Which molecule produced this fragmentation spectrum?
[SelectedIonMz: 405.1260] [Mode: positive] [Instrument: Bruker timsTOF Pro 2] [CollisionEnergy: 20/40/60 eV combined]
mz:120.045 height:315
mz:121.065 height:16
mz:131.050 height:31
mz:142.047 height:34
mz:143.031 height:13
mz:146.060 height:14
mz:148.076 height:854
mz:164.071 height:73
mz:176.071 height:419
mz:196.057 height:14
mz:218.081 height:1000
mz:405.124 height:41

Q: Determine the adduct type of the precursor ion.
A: [M+H]+
Q: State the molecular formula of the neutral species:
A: C20H18F2N2O5
Q: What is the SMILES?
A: CC1Oc2ccccc2N(CCC(=O)NC(C(=O)O)c2ccc(F)cc2F)C1=O
